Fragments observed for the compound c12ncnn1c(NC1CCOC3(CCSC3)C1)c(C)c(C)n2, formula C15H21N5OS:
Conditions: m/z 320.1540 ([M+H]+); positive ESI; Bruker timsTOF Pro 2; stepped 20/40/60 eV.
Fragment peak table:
- 77.0387 (3)
- 81.0449 (5)
- 85.0107 (2)
- 91.0545 (2)
- 93.0703 (5)
- 109.0513 (12)
- 122.0718 (4)
- 127.0579 (2)
- 157.0690 (3)
- 164.0940 (57)
- 190.1096 (8)
- 202.1095 (4)
- 220.1202 (6)
- 320.1549 (100)
Collision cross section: 176.6
